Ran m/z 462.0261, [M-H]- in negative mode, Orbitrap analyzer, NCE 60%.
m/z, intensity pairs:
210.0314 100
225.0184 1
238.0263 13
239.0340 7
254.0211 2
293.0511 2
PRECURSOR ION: C21H11F3NO6S-
FORMULA: C21H12F3NO6S
RDBE: 15
CLASS: Benzenoids > Anthracenes > Anthraquinones
GROUPS: ketone, phenol, aniline nitrogen, sulfonamide, benzene ring, trifluoromethyl
SMILES: O=C1c2ccccc2C(=O)c2c1cc(S(=O)(=O)Nc1ccc(C(F)(F)F)cc1)c(O)c2O
